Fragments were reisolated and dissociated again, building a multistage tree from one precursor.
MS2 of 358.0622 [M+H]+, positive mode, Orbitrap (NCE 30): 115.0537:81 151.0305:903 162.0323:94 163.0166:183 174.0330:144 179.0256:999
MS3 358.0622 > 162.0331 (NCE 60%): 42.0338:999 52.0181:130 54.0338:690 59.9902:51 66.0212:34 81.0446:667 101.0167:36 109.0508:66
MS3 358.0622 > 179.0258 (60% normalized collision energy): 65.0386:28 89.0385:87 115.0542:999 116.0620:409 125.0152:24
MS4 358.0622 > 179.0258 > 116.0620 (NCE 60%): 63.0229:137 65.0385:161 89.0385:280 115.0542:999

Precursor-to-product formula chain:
C14H17ClN3O4S+ -(C10H9ClO2)-> C4H8N3O2S+
C14H17ClN3O4S+ -(C4H9N3O3S)-> C10H8ClO+ -(CClO)-> C9H8+
{"formula": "C14H16ClN3O4S", "smiles": "Cn1cnc(S(=O)(=O)NCC(Cc2ccccc2Cl)C(=O)O)c1"}
